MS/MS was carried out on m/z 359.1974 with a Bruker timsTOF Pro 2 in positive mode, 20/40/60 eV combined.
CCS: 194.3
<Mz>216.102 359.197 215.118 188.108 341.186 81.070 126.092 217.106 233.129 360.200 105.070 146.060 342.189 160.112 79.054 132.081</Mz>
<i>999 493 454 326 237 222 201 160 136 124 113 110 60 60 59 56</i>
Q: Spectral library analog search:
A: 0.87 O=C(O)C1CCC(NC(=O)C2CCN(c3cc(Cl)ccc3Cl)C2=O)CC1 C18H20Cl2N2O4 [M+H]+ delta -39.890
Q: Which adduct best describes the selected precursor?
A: [M+H]+
Q: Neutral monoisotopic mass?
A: 358.1893
Q: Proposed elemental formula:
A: C20H26N2O4
Q: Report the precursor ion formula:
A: C20H27N2O4+
Q: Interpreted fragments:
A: 341.186 C20H25N2O3+; 233.129 C13H17N2O2+; 216.102 C13H14NO2+; 215.118 C13H15N2O+; 188.108 C12H14NO+; 126.092 C7H12NO+; 105.070 C8H9+; 81.070 C6H9+
Q: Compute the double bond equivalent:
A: 9
Q: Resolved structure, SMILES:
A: Cc1ccc(N2CCC(C(=O)NC3CCC(C(=O)O)CC3)C2=O)cc1C
